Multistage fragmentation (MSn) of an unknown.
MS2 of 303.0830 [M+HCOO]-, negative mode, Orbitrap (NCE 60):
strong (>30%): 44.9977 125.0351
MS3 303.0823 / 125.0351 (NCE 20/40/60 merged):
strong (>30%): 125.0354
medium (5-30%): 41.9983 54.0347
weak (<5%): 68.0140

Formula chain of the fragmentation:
C11H15N2O8-, minus C6H10O6 gives C5H5N2O2-
Formula	C10H14N2O6
Class	Pyrimidine nucleosides
Smiles	Cn1c(=O)ccn(C2OC(CO)C(O)C2O)c1=O
Name	3-Methyluridine
